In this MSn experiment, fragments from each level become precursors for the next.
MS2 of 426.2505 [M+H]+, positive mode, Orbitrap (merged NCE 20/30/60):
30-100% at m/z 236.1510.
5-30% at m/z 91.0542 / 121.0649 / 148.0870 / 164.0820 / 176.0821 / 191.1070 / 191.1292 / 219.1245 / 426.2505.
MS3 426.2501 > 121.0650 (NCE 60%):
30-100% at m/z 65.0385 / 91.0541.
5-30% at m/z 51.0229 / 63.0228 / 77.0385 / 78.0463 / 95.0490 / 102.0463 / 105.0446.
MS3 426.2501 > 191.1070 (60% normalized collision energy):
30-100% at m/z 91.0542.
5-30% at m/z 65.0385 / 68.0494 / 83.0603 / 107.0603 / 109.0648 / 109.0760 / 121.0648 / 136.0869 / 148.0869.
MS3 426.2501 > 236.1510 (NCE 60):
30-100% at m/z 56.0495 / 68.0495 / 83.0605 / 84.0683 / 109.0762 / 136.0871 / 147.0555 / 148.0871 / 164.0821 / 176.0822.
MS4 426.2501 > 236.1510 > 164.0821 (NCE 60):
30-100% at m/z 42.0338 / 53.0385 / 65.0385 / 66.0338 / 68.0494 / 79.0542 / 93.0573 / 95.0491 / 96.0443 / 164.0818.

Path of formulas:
C23H32N5O3+ -(C15H23N5O2)-> C8H9O+
C23H32N5O3+ -(C11H17N5O)-> C12H15O2+
C23H32N5O3+ -(C12H14O2)-> C11H18N5O+ -(C3H8N2)-> C8H10N3O+
FORMULA: C23H31N5O3
SMILES: COc1ccccc1CC(C)CC(=O)N1CCN(c2nnc(C)c(C)c2C(N)=O)CC1
